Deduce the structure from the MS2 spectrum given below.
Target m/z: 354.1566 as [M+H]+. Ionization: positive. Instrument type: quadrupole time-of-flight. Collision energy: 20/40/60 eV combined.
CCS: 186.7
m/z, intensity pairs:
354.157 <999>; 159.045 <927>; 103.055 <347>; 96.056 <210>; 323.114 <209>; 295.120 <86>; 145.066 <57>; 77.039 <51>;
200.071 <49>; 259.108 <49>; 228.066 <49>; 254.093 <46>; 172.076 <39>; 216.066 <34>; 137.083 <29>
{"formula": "C18H19N5O3", "smiles": "CNC(=O)C1Cn2c(C)nnc2CN1C(=O)c1cc2cccc(C)c2o1", "name": "N,3-dimethyl-7-(7-methyl-1-benzofuran-2-carbonyl)-5H,6H,7H,8H-[1,2,4]triazolo[4,3-a]pyrazine-6-carboxamide"}
